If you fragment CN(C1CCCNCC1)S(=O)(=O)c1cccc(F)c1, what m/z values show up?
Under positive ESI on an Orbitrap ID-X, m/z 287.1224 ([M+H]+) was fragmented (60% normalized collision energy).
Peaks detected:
42.034 / 2 (C2H4N+), 44.049 / 100 (C2H6N+), 55.054 / 5 (C4H7+), 56.049 / 7 (C3H6N+), 69.070 / 15 (C5H9+), 70.065 / 3 (C4H8N+), 81.070 / 4 (C6H9+), 98.096 / 81 (C6H12N+)
